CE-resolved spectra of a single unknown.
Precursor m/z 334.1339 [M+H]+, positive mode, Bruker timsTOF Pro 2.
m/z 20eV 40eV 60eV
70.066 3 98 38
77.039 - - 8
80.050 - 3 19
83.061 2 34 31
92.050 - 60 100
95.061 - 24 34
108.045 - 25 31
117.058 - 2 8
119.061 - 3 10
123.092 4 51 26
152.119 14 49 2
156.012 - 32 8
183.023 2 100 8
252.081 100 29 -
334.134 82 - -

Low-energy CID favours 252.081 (C11H14N3O2S+), whereas high-energy CID favours 92.050 (C6H6N+).
fragments: 252.081 C11H14N3O2S+; 156.012 C6H6NO2S+; 152.119 C8H14N3+; 123.092 C7H11N2+; 95.061 C5H7N2+; 92.050 C6H6N+; 83.061 C4H7N2+; 80.050 C5H6N+
formula: C15H19N5O2S
smiles: Cc1cnn(CC(C)NCC2=Nc3ccccc3S(=O)(=O)N2)c1
name: 3-({[1-(4-methyl-1H-pyrazol-1-yl)propan-2-yl]amino}methyl)-2H-1lambda6,2,4-benzothiadiazine-1,1-dione
